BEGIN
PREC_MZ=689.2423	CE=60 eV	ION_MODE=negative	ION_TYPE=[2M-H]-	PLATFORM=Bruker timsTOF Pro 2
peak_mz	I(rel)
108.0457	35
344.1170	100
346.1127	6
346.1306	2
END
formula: C18H20ClN3O2
smiles: c1c(C)c(C(=O)NCC2CCN(c3ccc(Cl)cc3)C2)c[nH]c1=O
name: N-{[1-(4-chlorophenyl)pyrrolidin-3-yl]methyl}-4-methyl-6-oxo-1,6-dihydropyridine-3-carboxamide
